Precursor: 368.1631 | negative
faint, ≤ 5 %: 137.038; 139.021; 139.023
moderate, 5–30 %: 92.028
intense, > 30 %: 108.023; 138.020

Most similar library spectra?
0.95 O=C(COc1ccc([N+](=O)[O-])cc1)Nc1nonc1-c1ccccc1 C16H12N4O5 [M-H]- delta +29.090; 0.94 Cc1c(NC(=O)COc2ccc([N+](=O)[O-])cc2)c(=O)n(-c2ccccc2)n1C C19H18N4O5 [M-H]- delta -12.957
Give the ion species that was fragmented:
[M-H]-
Which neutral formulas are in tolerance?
C17H24FN3O5 (+1.0 ppm), C13H29ClN5O3P (+2.0 ppm), C14H25F2N3O6 (-2.1 ppm), C20H23N3O4 (+4.1 ppm), C10H24ClF4N7O (+10.0 ppm); 67 CHNOPSFCl formulas within 10 ppm
What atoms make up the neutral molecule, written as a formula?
C20H23N3O4
Can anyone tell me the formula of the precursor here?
C20H22N3O4-
Report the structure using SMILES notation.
O=C(COc1ccc([N+](=O)[O-])cc1)NC1CCCN(Cc2ccccc2)C1
Instrument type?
Bruker timsTOF Pro 2
CE:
60 eV
Collision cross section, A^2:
191.9
